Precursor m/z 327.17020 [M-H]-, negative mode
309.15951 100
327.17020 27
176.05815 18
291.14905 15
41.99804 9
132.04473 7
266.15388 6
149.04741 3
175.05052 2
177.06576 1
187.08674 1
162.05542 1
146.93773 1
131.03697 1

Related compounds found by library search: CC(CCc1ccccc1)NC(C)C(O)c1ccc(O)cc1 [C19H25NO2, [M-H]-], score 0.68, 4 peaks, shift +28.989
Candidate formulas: C13H25N6O2P (-0.6 ppm), C15H28F3O2P (-1.3 ppm), C11H28N4O5S (-1.7 ppm), C19H24N2O3 (-3.7 ppm); 18 CHNOPSFCl formulas within 5 ppm
Formula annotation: C19H24N2O3
Anyone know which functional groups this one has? amide; phenol; alcohol; secondary amine; benzene ring
What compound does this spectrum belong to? labetalol
Any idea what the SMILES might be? CC(CCc1ccccc1)NCC(O)c1ccc(O)c(C(N)=O)c1
MS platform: Orbitrap ID-X
Collision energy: NCE 30%
